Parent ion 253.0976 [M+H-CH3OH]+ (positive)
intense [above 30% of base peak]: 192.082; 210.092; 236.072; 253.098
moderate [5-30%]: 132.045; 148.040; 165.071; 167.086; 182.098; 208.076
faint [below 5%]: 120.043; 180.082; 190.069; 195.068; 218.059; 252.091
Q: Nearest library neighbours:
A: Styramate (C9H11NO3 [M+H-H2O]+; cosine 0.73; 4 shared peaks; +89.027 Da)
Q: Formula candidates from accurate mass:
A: C7H18FN6O3P (+1.2 ppm), C16H16N2O3 (+1.6 ppm), C9H13FN8O2 (+7.0 ppm); 32 CHNOPSFCl formulas within 10 ppm
Q: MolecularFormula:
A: C16H16N2O3
Q: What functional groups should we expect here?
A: amide, methoxy, benzene ring
Q: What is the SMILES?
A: c1(C(=O)Nc2cccc(COC)c2)cccc(C(N)=O)c1
Q: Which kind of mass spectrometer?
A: Bruker timsTOF Pro 2
Q: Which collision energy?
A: 20 eV
Q: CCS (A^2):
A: 153.6
